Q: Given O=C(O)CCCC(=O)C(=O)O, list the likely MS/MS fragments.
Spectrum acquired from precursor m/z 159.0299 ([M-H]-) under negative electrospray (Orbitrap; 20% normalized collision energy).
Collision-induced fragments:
44.998=4 (CHO2-)
59.013=100 (C2H3O2-)
87.009=2 (C3H3O3-)
87.045=8 (C4H7O2-)
115.040=32 (C5H7O3-)
159.029=10 (C6H7O5-)
